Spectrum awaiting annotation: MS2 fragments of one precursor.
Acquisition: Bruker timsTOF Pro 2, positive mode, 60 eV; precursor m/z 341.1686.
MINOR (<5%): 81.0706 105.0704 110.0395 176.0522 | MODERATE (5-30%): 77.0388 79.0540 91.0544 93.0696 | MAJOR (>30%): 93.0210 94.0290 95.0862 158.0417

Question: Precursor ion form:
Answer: [M+H]+
Question: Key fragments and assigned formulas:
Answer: 158.0417 C7H6F2NO+, 94.0290 C5H4NO+, 93.0210 C5H3NO+
Question: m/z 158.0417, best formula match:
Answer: C7H6F2NO+
Question: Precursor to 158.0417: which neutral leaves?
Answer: C10H17NO2
Question: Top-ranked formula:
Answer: C17H22F2N2O3
Question: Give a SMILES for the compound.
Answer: O=C(NC1CCCC12CCOCC2)c1cccc(OCC(F)F)n1
